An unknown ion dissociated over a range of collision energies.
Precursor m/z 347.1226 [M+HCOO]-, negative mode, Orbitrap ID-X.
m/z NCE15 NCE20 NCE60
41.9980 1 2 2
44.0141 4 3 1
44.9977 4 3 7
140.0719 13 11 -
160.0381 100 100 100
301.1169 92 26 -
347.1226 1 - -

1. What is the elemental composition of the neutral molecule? C14H17F3N2O2
2. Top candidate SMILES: O=C(NCCC(O)C1CC1)Nc1cccc(C(F)(F)F)c1
